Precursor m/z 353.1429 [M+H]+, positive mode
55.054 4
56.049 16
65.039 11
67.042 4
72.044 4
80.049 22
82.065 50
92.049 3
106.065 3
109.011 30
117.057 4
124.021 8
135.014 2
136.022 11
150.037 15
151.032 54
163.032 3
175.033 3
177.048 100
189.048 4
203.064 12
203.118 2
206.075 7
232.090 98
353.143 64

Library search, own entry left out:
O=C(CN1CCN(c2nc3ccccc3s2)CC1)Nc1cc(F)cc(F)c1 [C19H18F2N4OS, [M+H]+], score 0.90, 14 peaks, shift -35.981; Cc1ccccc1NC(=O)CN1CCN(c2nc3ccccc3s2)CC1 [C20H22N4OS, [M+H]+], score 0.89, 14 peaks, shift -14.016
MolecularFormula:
C19H20N4OS
Seeing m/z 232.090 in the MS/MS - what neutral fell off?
C7H7NO
Can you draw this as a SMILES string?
O=C(CN1CCN(c2nc3ccccc3s2)CC1)Nc1ccccc1
MS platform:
Orbitrap ID-X, MSn scans merged into one pseudo-MS2
Collision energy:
merged NCE 20/30/40/60
